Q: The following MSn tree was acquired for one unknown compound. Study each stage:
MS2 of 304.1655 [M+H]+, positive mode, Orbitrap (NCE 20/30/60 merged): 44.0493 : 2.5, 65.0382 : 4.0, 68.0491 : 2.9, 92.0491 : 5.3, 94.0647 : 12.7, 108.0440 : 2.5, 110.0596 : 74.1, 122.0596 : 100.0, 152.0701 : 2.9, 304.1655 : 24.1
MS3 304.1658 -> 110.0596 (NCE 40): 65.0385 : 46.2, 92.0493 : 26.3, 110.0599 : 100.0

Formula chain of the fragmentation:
C16H22N3O3+ -(C10H14N2O2)-> C6H8NO+
1. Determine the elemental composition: C16H21N3O3
2. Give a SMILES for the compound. COc1ncccc1CN(C)C(=O)CCc1c(C)noc1C
3. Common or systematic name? 3-(3,5-DIMETHYL-1,2-OXAZOL-4-YL)-N-[(2-METHOXYPYRIDIN-3-YL)METHYL]-N-METHYLPROPANAMIDE
